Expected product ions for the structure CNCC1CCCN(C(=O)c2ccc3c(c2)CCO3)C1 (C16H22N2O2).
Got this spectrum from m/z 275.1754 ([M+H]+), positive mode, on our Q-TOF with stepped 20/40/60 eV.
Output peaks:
91.055 15
119.050 10
147.045 100
244.134 7
275.176 38
